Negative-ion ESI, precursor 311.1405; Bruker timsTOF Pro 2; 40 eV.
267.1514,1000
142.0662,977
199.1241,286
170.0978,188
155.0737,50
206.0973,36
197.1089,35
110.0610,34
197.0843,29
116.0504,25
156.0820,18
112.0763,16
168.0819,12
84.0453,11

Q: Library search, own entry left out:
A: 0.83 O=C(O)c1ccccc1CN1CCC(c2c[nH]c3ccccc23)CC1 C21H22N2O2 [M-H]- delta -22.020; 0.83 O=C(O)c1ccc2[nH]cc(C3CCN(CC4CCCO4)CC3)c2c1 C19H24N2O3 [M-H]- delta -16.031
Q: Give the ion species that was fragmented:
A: [M-H]-
Q: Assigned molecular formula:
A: C18H20N2O3
Q: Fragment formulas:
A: 267.1514 C17H19N2O-; 199.1241 C13H15N2-; 142.0662 C10H8N-
Q: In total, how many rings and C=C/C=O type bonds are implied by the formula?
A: 10
Q: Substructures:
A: carboxylic acid, amide, benzene ring, indole, piperidine
Q: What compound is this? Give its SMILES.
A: O=C(O)C1(C(=O)N2CCC(c3c[nH]c4ccccc34)CC2)CC1
